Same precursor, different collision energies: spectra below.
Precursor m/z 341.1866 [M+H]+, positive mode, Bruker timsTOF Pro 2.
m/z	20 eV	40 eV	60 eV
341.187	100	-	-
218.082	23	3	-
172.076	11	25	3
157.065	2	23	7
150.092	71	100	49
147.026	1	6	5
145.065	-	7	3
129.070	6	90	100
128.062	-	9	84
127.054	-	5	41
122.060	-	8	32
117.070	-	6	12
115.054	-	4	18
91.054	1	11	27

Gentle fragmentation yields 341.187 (C20H25N2O3+) as the main ion, while stronger fragmentation makes 129.070 (C10H9+) the main ion.
Question: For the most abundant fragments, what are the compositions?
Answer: 218.082 C12H12NO3+; 172.076 C11H10NO+; 157.065 C11H9O+; 150.092 C9H12NO+; 129.070 C10H9+; 128.062 C10H8+; 127.054 C10H7+; 122.060 C7H8NO+
Question: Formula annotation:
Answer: C20H24N2O3
Question: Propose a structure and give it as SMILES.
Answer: CCn1c(C)cc(C(=O)N2CC(C(=O)O)C(c3ccccc3)C2)c1C
